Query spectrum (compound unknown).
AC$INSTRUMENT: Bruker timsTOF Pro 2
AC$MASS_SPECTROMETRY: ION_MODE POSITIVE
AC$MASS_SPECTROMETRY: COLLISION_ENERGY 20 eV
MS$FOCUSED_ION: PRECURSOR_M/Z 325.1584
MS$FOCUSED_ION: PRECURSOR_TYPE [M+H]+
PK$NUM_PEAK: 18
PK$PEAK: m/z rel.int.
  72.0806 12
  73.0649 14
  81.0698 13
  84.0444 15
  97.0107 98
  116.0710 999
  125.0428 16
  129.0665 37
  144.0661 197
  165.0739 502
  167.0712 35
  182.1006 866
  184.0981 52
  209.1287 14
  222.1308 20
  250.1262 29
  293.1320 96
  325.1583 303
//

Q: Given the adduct [M+H]+, what is the neutral mass? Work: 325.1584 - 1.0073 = 324.1511 Da.
39 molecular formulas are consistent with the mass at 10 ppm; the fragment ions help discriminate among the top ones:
C16H24N2O3S +1.1 ppm, 100%
C10H25N6O2PS +4.3 ppm, 92%
C9H21FN8O2S +5.9 ppm, 93%
Preferred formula C16H24N2O3S -- +1.1 ppm, RDBE 6, strongest fragment support.
What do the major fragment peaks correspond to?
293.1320 C15H21N2O2S+, loss of methanol (CH4O)
184.0981 C9H14NO3+, loss of C7H11NS
182.1006 C10H16NS+, loss of C6H9NO3
165.0739 C10H13S+, loss of C6H12N2O3
144.0661 C6H10NO3+, loss of C10H15NS
116.0710 C5H10NO2+, loss of C11H15NOS
97.0107 C5H5S+, loss of C11H20N2O3
Fragment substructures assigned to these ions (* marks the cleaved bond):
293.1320 *C(=O)NC(C)(C)C(=O)NCC1(c2cccs2)CCCC1
182.1006 *NCC1(c2cccs2)CCCC1
165.0739 *CC1(c2cccs2)CCCC1
144.0661 *C(=O)C(C)(C)NC(=O)OC
The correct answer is methyl N-[1-methyl-1-({[1-(thiophen-2-yl)cyclopentyl]methyl}carbamoyl)ethyl]carbamate, C16H24N2O3S, SMILES COC(=O)NC(C)(C)C(=O)NCC1(c2cccs2)CCCC1.
